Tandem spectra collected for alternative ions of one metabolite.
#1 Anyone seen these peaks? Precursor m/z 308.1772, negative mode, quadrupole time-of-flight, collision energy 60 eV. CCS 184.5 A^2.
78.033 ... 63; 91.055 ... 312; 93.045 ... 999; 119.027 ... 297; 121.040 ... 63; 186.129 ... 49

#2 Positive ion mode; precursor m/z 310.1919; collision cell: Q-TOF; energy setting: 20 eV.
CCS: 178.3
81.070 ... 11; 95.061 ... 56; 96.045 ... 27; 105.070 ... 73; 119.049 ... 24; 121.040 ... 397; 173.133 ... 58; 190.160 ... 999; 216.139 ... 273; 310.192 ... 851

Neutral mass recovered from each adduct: 309.1845 from 308.1772 as [M-H]-, 309.1846 from 310.1919 as [M+H]+.
What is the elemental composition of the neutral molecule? C19H23N3O
Note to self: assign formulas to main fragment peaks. from the [M-H]- precursor, 186.129 C13H16N-; 121.040 C6H5N2O-; 93.045 C5H5N2-; 91.055 C7H7-
Inferred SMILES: Cc1ccc(C2C(C)CCCN2C(=O)Nc2ccncc2)cc1
